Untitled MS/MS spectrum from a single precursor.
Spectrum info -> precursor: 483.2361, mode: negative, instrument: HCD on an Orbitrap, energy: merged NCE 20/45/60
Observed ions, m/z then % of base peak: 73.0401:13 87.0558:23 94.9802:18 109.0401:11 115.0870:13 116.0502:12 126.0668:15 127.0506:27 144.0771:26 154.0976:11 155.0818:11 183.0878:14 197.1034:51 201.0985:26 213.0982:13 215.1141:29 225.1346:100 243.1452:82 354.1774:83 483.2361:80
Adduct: [M-H]-
Formula: C24H32N6O5
Class: Organic acids and derivatives > Carboxylic acids and derivatives
Name: Segetalin b
Smiles: CC1NC(=O)C(Cc2c[nH]c3ccccc23)NC(=O)C(C)NC(=O)C(C(C)C)NC(=O)CNC1=O
Main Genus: Gypsophila
